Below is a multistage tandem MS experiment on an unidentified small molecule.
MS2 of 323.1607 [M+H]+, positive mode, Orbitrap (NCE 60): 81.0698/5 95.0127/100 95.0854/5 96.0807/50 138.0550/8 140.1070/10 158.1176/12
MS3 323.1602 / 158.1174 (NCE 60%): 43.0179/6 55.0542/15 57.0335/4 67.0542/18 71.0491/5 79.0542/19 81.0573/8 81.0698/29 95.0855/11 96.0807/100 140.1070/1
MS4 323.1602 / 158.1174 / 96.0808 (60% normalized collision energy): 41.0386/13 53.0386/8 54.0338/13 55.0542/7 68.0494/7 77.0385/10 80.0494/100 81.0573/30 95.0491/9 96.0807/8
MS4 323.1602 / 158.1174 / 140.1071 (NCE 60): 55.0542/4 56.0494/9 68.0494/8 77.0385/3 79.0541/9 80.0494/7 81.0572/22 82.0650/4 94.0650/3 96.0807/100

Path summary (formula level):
C16H23N2O5+, minus C8H7NO3 gives C8H16NO2+, minus C2H6O2 gives C6H10N+
C16H23N2O5+, minus C8H7NO3 gives C8H16NO2+, minus H2O gives C8H14NO+
{"formula": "C16H22N2O5", "smiles": "CC(NC(=O)c1ccco1)C(=O)N1CCCC(CCC(=O)O)C1"}
